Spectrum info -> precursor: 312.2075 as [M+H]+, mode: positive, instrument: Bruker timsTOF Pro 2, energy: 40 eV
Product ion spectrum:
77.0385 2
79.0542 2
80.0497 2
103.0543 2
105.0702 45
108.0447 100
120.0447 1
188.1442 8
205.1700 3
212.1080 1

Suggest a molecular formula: C19H25N3O. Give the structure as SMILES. Cc1ccccc1CN1CCC(NC(=O)c2cc[nH]c2C)CC1.
